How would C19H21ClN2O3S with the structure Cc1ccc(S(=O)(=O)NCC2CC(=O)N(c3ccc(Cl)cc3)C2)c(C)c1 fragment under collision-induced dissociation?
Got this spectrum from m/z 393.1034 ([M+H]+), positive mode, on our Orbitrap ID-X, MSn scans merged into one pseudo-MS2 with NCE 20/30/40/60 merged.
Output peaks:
51.0229[18] / 77.0384[14] / 79.0540[23] / 105.0696[100] / 108.0568[17] / 123.0802[35] / 133.0757[32] / 140.0259[27] / 141.0337[24] / 169.0315[41] / 224.0710[26] / 393.1025[54]
